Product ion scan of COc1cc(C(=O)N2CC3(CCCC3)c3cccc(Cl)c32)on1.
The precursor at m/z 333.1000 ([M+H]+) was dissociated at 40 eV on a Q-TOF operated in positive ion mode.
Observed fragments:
{126.0192/100  164.0267/57  166.0086/31  81.0704/15  207.0821/14  178.0405/13  253.0381/13  206.0739/9  171.1045/9  255.0764/9  140.0267/8  265.0376/7  287.0586/7  79.0549/6  192.0218/6  162.0109/6}
Ion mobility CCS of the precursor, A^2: 172.2
